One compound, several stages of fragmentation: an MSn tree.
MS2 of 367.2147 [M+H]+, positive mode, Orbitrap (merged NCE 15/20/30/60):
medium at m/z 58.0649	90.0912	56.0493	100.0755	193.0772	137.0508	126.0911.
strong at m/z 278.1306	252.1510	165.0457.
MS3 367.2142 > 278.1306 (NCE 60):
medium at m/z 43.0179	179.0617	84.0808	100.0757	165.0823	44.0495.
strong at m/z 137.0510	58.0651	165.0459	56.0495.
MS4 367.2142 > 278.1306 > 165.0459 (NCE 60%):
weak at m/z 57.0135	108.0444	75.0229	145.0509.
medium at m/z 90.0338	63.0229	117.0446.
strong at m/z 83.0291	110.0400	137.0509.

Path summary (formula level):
C18H28FN4O3+ -(C4H11NO)-> C14H17FN3O2+ -(C6H11NO)-> C8H6FN2O+
Based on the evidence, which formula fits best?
C18H27FN4O3
2D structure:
CC(=O)N1CCCN(c2ccc(F)cc2NC(=O)NC(C)(C)CO)CC1
